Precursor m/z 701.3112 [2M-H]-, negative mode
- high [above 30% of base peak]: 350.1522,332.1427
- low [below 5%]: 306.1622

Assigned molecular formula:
C17H22FN3O4
Q: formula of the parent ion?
C34H43F2N6O8-
Functional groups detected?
carboxylic acid, amide, tertiary amine, benzene ring, piperidine, aryl fluoride
Resolved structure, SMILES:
CNC(=O)C1CCC(C(=O)O)N(CC(=O)NCc2ccc(F)cc2)C1
Which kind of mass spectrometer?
Bruker timsTOF Pro 2
CE:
40 eV
Collision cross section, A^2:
247.2
